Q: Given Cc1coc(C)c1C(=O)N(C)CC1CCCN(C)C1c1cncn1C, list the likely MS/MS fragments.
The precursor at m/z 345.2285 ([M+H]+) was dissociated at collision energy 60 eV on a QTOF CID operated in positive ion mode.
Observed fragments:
(83.061 9) (C4H7N2+),(94.065 13) (C6H8N+),(95.060 6) (C5H7N2+),(95.073 8) (C6H9N+),(108.081 5) (C7H10N+),(110.097 100) (C7H12N+),(123.044 80) (C7H7O2+),(135.091 5) (C8H11N2+)
